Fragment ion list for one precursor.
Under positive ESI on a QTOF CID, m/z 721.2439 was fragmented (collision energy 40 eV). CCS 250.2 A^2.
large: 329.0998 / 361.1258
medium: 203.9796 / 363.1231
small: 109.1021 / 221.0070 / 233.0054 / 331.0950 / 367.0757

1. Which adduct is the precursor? [2M+H]+
2. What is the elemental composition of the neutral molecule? C15H24N2O4S2
3. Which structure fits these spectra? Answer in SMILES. CCCC1(COC)CCCN1C(=O)c1sc(S(N)(=O)=O)cc1C
